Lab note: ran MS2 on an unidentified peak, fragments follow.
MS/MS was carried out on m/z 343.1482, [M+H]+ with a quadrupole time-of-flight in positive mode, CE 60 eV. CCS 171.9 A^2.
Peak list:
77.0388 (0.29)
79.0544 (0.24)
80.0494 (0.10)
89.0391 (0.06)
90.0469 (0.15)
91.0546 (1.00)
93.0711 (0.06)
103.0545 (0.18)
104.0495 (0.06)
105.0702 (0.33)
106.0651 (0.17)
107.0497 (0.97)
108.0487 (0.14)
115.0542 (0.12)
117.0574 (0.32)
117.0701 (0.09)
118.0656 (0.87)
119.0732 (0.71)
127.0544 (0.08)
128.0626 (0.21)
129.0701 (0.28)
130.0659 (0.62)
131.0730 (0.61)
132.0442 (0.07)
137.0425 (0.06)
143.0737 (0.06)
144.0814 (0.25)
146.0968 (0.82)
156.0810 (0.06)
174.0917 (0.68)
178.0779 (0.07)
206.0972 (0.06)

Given [M+H]+, one obtains M = 343.1482 - 1.0073 = 342.1409 Da.
A 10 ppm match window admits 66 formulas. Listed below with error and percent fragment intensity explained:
C16H23FN2O3S -1.2 ppm, 99%
C14H17F3N6O -2.0 ppm, 99%
C19H22N2O2S +2.1 ppm, 99%
NOTE: C19H22N2O2S and C14H17F3N6O tie on coverage -> reporting C19H22N2O2S (+2.1 ppm, RDBE 10)
Consistent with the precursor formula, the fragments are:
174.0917 C11H12NO+, loss of C8H11NOS
146.0968 C10H12N+, loss of C9H11NO2S
131.0730 C9H9N+, loss of C10H14NO2S
130.0659 C9H8N+, loss of C10H15NO2S
119.0732 C8H9N+, loss of C11H14NO2S
118.0656 C8H8N+, loss of C11H15NO2S
91.0546 C7H7+, loss of C12H16N2O2S; benzyl/tropylium
Proposed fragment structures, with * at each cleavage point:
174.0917 *Cc1cccc(N2CCCC2=O)c1
It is 1-[3-({[(4-methanesulfinylphenyl)methyl]amino}methyl)phenyl]pyrrolidin-2-one, C19H22N2O2S; SMILES string c1(CNCc2cccc(N3CCCC3=O)c2)ccc(S(C)=O)cc1.
